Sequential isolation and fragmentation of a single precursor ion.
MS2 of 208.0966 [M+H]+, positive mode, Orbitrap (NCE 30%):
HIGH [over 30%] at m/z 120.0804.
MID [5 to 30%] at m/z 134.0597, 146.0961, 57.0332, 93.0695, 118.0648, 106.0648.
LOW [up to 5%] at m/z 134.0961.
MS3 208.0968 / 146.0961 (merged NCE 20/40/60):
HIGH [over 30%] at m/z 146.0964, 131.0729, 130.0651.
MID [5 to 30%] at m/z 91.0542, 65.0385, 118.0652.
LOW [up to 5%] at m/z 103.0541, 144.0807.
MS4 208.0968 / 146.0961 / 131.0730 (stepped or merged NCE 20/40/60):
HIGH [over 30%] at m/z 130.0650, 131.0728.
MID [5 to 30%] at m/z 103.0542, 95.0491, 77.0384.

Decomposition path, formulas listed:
C11H14NO3+, minus CH2O3 gives C10H12N+, minus CH3 gives C9H9N+
Formula	C11H13NO3
Smiles	Cc1cccc(N2CC(CO)OC2=O)c1
Name	Toloxatone
